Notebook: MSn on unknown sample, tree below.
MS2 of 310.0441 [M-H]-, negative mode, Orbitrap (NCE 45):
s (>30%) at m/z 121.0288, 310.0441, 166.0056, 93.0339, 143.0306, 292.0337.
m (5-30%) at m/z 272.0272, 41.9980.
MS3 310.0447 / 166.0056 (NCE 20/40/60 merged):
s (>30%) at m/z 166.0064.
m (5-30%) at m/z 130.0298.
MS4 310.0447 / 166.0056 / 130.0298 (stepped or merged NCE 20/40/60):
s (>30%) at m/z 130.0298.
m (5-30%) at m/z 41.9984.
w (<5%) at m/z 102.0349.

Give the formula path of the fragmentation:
C15H11ClF2NO2-, minus C7H6F2O gives C8H5ClNO-, minus ClH gives C8H4NO-
formula	C15H12ClF2NO2
smiles	Cc1ccc(Cl)cc1NC(=O)c1ccc(OC(F)F)cc1
name	N-(5-chloro-2-methylphenyl)-4-(difluoromethoxy)benzamide
